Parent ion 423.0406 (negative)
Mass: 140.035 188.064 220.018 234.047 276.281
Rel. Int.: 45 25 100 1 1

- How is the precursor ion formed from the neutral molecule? [M-H]-
- Neutral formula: C17H14F2N4O3S2
- Ion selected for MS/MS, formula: C17H13F2N4O3S2-
- Detected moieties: amide; sulfonamide; benzene ring; pyrazole
- Inferred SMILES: n1cc(NC(=O)c2ccccc2Sc2ccc(S(N)(=O)=O)cc2)cn1C(F)F
- Which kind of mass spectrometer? Bruker timsTOF Pro 2
- Energy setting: 60 eV
- Collision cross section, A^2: 200.7
